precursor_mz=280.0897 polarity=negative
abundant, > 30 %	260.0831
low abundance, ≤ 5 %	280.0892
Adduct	[M-H]-
Neutral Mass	281.0964
Formula	C16H12FN3O
Fragments	260.0831 C16H10N3O-
Smiles	O=C(Nc1ccccc1F)c1cc(-c2ccccc2)[nH]n1
Instrument	Bruker timsTOF Pro 2
Collision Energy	20 eV
Ccs	165.5
